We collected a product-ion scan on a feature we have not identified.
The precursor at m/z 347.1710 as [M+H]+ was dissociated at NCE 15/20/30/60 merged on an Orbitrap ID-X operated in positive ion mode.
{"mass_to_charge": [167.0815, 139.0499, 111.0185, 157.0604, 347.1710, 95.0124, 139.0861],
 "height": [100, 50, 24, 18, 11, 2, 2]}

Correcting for [M+H]+, the parent compound comes out at 347.1710 - 1.0073 = 346.1637 Da.
My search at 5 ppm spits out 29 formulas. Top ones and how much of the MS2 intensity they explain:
C17H22N4O4 -1.1 ppm, 100%
C12H23ClN8O2 +1.4 ppm, 91%
C11H23N8O3P +1.9 ppm, 100%
C10H19FN10O3 +3.4 ppm, 100%
C14H23FN4O5 -4.4 ppm, 100%
Candidate C17H22N4O4 preferred (-1.1 ppm, RDBE 9); candidates such as C11H23N8O3P achieve the same coverage only with more heteroatom kinds.
Formulas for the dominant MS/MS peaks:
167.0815 C8H11N2O2+, loss of C9H12N2O2
139.0499 C6H7N2O2+, loss of C11H16N2O2
Substructures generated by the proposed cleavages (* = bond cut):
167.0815 *C(=O)c1cn(CC)nc1OCC
These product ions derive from CCOc1nn(CC)cc1C(=O)N1CCN(C(=O)c2ccco2)CC1, molecular formula C17H22N4O4.
